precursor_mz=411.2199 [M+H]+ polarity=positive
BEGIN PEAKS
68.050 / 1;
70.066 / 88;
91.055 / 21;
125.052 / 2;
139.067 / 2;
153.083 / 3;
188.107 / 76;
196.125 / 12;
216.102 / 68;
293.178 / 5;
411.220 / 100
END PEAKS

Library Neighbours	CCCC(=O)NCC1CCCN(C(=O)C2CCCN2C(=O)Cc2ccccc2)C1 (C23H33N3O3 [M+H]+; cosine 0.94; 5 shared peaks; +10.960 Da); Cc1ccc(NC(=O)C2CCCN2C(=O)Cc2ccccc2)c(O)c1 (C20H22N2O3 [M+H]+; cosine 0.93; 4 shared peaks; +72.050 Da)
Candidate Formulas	C15H29ClF2N8O (+1.3 ppm), C23H27FN4O2 (+2.0 ppm), C16H24F2N10O (+5.8 ppm), C17H32F2N4O3S (-9.0 ppm); 83 CHNOPSFCl formulas within 10 ppm
Formula	C23H27FN4O2
Diagnostic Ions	91.055 = benzyl/tropylium, 70.066 = pyrrolinium (proline/pyrrolidine immonium)
Rdbe	12
Smiles	n1cccc(F)c1N1CCCN(C(=O)C2CCCN2C(=O)Cc2ccccc2)CC1
Instrument	Bruker timsTOF Pro 2
Collision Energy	stepped 20/40/60 eV
Ccs	187.7
